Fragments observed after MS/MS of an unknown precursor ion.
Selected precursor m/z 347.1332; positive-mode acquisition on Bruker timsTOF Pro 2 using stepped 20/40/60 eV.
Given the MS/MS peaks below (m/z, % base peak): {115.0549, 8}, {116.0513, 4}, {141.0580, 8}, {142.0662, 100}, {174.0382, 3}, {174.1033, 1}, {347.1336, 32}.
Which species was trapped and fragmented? [M+H]+. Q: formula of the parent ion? C20H19N4S+. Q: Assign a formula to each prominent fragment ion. 174.0382 C10H8NS+; 142.0662 C10H8N+; 141.0580 C10H7N+. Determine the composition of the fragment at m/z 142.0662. C10H8N+. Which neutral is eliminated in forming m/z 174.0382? C10H11N3. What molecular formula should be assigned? C20H18N4S. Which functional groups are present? thioether; benzene ring; pyridine. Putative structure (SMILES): Cc1cccc(-c2nnc(SCc3cccc4cccnc34)n2C)c1. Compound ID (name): 8-({[4-methyl-5-(3-methylphenyl)-4H-1,2,4-triazol-3-yl]sulfanyl}methyl)quinoline.
